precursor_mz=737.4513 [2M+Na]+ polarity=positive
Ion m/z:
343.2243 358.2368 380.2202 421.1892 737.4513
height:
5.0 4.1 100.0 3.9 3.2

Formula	C22H31NO3
Precursor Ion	C44H62N2NaO6+
Fragments	380.2202 C22H31NNaO3+
Instrument	Bruker timsTOF Pro 2
Collision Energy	stepped 20/40/60 eV
Ccs	273.5
